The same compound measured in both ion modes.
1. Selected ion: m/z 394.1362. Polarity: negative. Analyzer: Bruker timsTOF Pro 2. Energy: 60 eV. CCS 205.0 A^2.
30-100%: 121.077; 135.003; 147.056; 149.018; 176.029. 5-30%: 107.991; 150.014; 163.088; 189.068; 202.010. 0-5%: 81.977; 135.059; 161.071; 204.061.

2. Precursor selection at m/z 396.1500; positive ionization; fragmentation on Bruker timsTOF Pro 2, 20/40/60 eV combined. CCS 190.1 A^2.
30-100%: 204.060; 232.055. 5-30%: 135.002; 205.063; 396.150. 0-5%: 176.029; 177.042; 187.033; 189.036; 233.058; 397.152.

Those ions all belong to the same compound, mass 395.1435 from 394.1362 as [M-H]-; 395.1427 from 396.1500 as [M+H]+.
Anyone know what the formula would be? C20H21N5O2S. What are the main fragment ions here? from the [M+H]+ precursor, 232.055 C11H10N3OS+; 204.060 C10H10N3S+; 135.002 C6H3N2S+. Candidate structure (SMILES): CC(=O)Nc1ccc(C)c(NC(=O)C2CCCN2c2ncnc3sccc23)c1.
